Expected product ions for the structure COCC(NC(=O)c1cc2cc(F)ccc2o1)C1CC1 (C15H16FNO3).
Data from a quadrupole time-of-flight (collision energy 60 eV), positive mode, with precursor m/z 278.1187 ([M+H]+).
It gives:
81.014 (2); 107.030 (100); 109.045 (5); 149.040 (3); 162.035 (3); 163.020 (29)
Ion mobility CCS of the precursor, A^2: 161.4
